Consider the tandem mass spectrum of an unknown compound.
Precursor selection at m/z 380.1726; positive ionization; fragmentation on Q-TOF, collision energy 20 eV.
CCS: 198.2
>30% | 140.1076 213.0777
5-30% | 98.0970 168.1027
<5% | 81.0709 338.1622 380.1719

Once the [M+H]+ adduct is accounted for, M = 380.1726 - 1.0073 = 379.1653 Da.
For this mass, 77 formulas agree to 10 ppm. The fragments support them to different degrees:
C17H22FN5O4 -0.7 ppm, 100%
C18H26N3O4P -2.0 ppm, 100%
C20H21N5O3 +2.3 ppm, 100%
C19H26ClN3O3 -2.5 ppm, 100%
C16H26FNO8 +2.8 ppm, 100%
Rather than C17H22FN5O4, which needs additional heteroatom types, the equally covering C20H21N5O3 is selected (+2.3 ppm, RDBE 13).
The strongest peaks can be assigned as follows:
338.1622 C18H20N5O2+, loss of ketene (C2H2O)
213.0777 C11H9N4O+, loss of C9H13NO2
140.1076 C8H14NO+, loss of C12H8N4O2
98.0970 C6H12N+, loss of C14H10N4O3
Matched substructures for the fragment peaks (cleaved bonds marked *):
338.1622 *NC(c1nc(-c2ccc(Oc3ncccn3)cc2)no1)C1CCCC1
140.1076 *C(NC(C)=O)C1CCCC1
98.0970 *NC(*)C1CCCC1
Solution: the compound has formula C20H21N5O3 and SMILES C1CCC(C(NC(C)=O)c2nc(-c3ccc(Oc4ncccn4)cc3)no2)C1.
